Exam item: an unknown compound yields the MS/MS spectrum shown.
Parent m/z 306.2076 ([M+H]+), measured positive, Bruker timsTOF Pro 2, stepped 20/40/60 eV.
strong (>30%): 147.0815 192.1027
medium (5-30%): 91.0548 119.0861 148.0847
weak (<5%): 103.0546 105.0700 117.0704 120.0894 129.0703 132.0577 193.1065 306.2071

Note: [M+H]+ assumed; M = 306.2076 - 1.0073 = 305.2003 Da.
10 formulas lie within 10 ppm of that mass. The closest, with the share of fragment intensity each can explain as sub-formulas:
C18H27NO3 +4.0 ppm, 93%
C16H24FN5 -4.1 ppm, 21%
C12H28N5O2P +7.4 ppm, 50%
Going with C18H27NO3 here - most fragments fit it, +4.0 ppm off, RDBE 6.
So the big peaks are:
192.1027 C11H14NO2+, loss of C7H14O
147.0815 C10H11O+, loss of C8H17NO2
132.0577 C9H8O+, loss of C9H20NO2
119.0861 C9H11+, loss of C9H17NO3
117.0704 C9H9+, loss of C9H19NO3
91.0548 C7H7+, loss of C11H21NO3; benzyl/tropylium
Here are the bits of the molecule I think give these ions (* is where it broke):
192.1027 *NC(=O)C1CCc2cc(C)ccc2O1
147.0815 *C1CCc2cc(C)ccc2O1
132.0577 *c1ccc2c(c1)CCC(*)O2
119.0861 *CCc1cc(C)ccc1*
Match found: C18H27NO3 / CC(C)(NC(=O)C1CCc2cc(C)ccc2O1)C(C)(C)CO
